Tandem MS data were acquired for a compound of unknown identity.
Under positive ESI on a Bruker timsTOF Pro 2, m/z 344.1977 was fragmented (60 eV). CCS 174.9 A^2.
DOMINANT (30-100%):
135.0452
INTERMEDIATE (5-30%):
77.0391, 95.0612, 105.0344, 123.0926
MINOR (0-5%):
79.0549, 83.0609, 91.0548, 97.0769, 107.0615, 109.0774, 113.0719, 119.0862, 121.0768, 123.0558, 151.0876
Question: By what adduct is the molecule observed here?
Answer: [M+H]+
Question: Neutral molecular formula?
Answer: C19H25N3O3
Question: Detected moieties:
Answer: secondary amine, benzene ring, imidazole
Question: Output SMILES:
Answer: CC(CCc1ccc2c(c1)OCO2)NC1CCOC1c1nccn1C
